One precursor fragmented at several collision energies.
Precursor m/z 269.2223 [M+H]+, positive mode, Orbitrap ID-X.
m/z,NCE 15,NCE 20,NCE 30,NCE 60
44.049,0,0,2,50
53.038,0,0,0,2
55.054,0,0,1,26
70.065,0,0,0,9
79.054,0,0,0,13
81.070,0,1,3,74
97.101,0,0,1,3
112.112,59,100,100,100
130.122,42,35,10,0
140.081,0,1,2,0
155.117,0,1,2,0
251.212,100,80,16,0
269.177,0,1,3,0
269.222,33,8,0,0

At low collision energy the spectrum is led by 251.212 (C15H27N2O+); at high energy, 112.112 (C7H14N+) takes over.
Note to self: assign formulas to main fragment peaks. 251.212 C15H27N2O+; 130.122 C7H16NO+; 112.112 C7H14N+; 81.070 C6H9+; 79.054 C6H7+; 55.054 C4H7+; 44.049 C2H6N+. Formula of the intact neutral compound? C15H28N2O2. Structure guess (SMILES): CN(CC1(O)CCCC1)C(=O)NC1CCCCCC1.
